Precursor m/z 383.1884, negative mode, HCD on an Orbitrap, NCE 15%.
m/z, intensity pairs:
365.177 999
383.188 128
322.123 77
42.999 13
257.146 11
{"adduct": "[M-H]-", "formula": "C19H25BN4O4", "precursor_ion": "C19H24BN4O4-", "neutral_losses": "H2O (water) to 365.177", "rdbe": "10", "class": "Amino acids, peptides, and analogues", "smiles": "CC(C)CC(NC(=O)C(Cc1ccccc1)NC(=O)c1cnccn1)B(O)O", "name": "Bortezomib"}
